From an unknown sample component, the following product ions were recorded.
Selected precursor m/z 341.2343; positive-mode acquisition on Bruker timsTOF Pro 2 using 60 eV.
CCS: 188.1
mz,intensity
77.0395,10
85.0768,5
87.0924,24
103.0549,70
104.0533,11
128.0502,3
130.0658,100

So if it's [M+H]+, the molecule itself is 341.2343 - 1.0073 = 340.2270 Da.
Taking C20H28N4O from the 20 candidates at 10 ppm (+2.1 ppm error, RDBE 9).
MS2 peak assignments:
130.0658 C9H8N+, loss of C11H21N3O
103.0549 C8H7+, loss of C12H22N4O
87.0924 C4H11N2+, loss of C16H18N2O
85.0768 C4H9N2+, loss of C16H20N2O
77.0395 C6H5+, loss of C14H24N4O; phenyl
Assign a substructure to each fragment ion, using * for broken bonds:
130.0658 *C(C)c1cccc(C#N)c1
103.0549 *c1cccc(C(*)C)c1
87.0924 *N1CCN(*)CC1
85.0768 *N1CCN(*)CC1
Solution: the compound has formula C20H28N4O and SMILES CC(c1cccc(C#N)c1)N1CCN(C(=O)NC2CCCCC2)CC1.
